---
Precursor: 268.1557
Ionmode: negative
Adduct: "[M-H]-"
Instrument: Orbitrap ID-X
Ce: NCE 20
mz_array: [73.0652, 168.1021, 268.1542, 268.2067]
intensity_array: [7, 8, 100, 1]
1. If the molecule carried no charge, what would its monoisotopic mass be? 269.1627
2. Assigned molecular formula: C14H23NO4
3. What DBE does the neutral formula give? 4
4. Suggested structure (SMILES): C1CCC2(C1)CN(C(=O)OC(C)(C)C)CC2C(=O)O
